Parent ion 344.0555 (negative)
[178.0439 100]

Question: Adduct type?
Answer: [M+Cl]-
Question: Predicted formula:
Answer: C13H13F2N5S
Question: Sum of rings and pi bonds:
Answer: 9
Question: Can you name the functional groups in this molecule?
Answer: thiophene; imidazole; pyrimidine
Question: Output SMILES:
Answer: Cc1sc2ncnc(NCc3nccn3C(F)F)c2c1C
Question: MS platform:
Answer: Orbitrap ID-X
Question: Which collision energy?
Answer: 60% (normalized)
